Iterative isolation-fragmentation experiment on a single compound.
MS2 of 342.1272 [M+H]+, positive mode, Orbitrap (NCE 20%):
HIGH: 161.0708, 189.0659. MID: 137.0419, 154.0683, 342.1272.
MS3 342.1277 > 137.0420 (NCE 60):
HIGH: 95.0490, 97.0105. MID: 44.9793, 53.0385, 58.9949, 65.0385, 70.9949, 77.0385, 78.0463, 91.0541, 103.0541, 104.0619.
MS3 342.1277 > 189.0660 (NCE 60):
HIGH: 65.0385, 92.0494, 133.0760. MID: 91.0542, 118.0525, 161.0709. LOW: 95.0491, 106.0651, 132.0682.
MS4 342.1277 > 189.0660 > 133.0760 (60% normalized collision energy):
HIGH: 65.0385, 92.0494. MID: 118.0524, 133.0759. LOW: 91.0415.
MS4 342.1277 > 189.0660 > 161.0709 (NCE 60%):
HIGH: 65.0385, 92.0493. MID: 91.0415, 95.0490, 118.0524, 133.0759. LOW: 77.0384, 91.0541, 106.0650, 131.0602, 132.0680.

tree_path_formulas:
C18H20N3O2S+ -(C10H11N3O2)-> C8H9S+
C18H20N3O2S+ -(C8H11NS)-> C10H9N2O2+ -(C2O2)-> C8H9N2+
C18H20N3O2S+ -(C8H11NS)-> C10H9N2O2+ -(CO)-> C9H9N2O+
Formula: C18H19N3O2S
Smiles: Cn1c(=O)n(CC(=O)N2CCCC2c2ccsc2)c2ccccc21
